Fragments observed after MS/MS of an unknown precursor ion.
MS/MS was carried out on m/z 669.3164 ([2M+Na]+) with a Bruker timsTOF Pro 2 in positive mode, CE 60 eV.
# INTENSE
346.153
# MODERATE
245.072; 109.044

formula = C16H22FN3O3
smiles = CCC(C)NC(=O)C(CC(N)=O)NC(=O)Cc1cccc(F)c1
